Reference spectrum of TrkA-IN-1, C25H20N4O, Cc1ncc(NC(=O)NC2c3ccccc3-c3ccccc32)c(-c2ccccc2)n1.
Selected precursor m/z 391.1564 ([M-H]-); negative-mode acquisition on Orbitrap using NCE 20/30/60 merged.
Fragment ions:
>30%:
182.0720 [C11H8N3-]	184.0875 [C11H10N3-]
5-30%:
157.0768 [C10H9N2-]	206.0604 [C14H8NO-]	391.1546 [C25H19N4O-]
<5%:
178.0658 [C13H8N-]
